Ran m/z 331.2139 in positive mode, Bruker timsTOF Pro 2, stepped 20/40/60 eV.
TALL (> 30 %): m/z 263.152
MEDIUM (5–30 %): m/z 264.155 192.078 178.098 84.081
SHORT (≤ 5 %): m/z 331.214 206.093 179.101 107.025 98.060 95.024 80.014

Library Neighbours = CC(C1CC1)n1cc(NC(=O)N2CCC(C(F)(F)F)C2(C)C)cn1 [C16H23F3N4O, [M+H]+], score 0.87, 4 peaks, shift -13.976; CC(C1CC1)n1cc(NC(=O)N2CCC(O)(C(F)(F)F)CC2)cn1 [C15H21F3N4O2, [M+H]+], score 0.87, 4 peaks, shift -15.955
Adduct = [M+H]+
Formula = C18H26N4O2
Fragments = 263.152 C13H19N4O2+, 192.078 C9H10N3O2+, 178.098 C9H12N3O+, 84.081 C5H10N+
Smiles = CC(C1CC1)N(C(=O)Cn1cc(C(=O)N2CCCC2)cn1)C1CC1
